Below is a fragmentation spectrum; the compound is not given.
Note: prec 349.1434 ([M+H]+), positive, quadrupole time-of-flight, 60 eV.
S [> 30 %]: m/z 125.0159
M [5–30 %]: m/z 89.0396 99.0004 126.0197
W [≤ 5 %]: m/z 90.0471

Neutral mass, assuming [M+H]+: 349.1434 - 1.0073 = 348.1361 Da.
Taking C17H21ClN4O2 from the 81 candidates at 10 ppm (+2.4 ppm error, RDBE 9).
Fragment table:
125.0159 C7H6Cl+, loss of C10H16N4O2; chlorobenzyl
90.0471 C7H6+, loss of C10H16ClN4O2
89.0396 C7H5+, loss of C10H17ClN4O2
Answer: C17H21ClN4O2, CC(C)N(Cc1cccc(Cl)c1)C(=O)NCc1nc(C2CC2)no1
